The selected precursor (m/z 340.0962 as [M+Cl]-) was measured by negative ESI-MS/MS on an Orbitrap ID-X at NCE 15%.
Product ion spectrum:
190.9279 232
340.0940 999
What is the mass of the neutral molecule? 305.1263
Formulas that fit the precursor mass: C11H22F3NO3S (-1.5 ppm), C16H19NO5 (+1.6 ppm), C9H17ClFN9 (-3.8 ppm), C11H20ClF4N3 (-4.6 ppm); 15 CHNOPSFCl formulas within 5 ppm
Composition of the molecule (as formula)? C16H19NO5
Calculated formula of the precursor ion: C16H19ClNO5-
